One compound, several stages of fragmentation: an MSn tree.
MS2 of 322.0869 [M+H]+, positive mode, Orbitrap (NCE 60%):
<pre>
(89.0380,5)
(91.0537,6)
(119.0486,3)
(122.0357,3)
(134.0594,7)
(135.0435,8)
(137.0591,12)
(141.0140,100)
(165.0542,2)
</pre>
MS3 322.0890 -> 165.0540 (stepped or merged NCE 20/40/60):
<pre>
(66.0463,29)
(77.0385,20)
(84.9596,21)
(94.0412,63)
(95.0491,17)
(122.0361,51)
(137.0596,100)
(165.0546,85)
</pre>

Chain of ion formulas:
C16H14F2NO4+ -(C7H5F2NO)-> C9H9O3+
Candidate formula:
C16H13F2NO4
Structure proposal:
Fc1ccc(F)cc1C(=O)NCc1ccc(C(=O)O)c(OC)c1
